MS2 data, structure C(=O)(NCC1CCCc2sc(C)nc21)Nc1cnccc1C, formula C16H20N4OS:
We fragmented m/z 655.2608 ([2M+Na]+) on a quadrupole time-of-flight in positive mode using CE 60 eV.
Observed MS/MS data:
205.0780  100 C9H14N2NaS+
339.1249  26 C16H20N4NaOS+
157.0380  16 C7H6N2NaO+
CCS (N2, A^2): 249.3
